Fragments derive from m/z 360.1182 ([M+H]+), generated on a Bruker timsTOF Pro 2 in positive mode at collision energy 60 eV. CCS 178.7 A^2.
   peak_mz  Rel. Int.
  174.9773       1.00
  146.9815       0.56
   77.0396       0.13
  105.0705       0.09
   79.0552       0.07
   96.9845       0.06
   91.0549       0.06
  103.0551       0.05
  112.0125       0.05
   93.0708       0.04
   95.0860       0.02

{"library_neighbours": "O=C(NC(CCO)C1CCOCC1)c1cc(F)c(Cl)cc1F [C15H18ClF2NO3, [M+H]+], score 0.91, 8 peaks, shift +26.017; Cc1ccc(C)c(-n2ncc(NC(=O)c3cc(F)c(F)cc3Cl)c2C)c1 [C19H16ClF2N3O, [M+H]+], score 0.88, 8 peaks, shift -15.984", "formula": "C17H20ClF2NO3", "precursor_ion": "C17H21ClF2NO3+", "fragments": "174.9773 C7H2ClF2O+; 146.9815 C6H2ClF2+; 112.0125 C6H2F2+", "rdbe": "7", "smiles": "CCOC1CC(NC(=O)c2cc(F)c(Cl)cc2F)C12CCOCC2"}
